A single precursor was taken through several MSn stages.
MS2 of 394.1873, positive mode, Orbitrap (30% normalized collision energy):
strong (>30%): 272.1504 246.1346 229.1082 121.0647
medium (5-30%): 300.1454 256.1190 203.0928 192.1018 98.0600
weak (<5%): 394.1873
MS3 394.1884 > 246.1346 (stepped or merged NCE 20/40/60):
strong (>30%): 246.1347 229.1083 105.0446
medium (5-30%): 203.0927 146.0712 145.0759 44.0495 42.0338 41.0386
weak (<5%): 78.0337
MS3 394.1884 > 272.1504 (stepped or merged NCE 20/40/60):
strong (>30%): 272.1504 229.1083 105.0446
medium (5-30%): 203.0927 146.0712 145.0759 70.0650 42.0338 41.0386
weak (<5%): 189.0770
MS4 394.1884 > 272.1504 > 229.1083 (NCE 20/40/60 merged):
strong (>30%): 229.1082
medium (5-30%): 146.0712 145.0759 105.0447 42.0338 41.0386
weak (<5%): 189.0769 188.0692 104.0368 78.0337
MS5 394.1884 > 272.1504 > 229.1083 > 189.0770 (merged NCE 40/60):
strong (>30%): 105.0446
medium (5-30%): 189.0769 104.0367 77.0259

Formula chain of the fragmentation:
C21H24N5O3+ -(C9H8O2)-> C12H16N5O+
C21H24N5O3+ -(C7H6O2)-> C14H18N5O+ -(C2H5N)-> C12H13N4O+ -(C3H4)-> C9H9N4O+
adduct	[M+H]+
formula	C21H23N5O3
smiles	CC(Oc1ccccc1)C(=O)NCCn1nc(-c2cccnc2)n(C2CC2)c1=O
